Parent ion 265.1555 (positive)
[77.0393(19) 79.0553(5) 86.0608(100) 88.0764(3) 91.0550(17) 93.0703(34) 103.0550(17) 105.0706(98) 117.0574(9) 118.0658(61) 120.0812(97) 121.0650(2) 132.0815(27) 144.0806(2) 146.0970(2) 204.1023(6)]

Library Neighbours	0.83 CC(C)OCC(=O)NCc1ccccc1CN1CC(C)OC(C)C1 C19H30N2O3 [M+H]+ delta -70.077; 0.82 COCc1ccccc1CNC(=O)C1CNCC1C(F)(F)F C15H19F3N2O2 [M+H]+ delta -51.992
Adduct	[M+H]+
Formula	C14H20N2O3
Smiles	COCc1ccccc1CNC(=O)C1CNCCO1
Name	N-{[2-(methoxymethyl)phenyl]methyl}morpholine-2-carboxamide
Instrument	Bruker timsTOF Pro 2
Collision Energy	40 eV
